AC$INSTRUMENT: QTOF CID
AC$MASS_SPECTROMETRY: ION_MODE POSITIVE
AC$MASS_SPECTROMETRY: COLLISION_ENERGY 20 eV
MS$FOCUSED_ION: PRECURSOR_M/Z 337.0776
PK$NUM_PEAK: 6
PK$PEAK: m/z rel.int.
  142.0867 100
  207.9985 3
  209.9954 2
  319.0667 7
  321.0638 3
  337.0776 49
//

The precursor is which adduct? [M+H]+. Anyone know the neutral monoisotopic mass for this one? 336.0699. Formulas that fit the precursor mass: C16H17ClN2O2S (+1.2 ppm), C9H16F3N2O6P (+1.5 ppm), C9H20Cl2FN4O2P (+5.4 ppm); 108 CHNOPSFCl formulas within 10 ppm. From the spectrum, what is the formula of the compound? C16H17ClN2O2S. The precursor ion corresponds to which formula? C16H18ClN2O2S+. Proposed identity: 1-{[4-(3-chlorophenyl)-1,3-thiazol-2-yl]methyl}piperidine-4-carboxylic acid. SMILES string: O=C(O)C1CCN(Cc2nc(-c3cccc(Cl)c3)cs2)CC1.
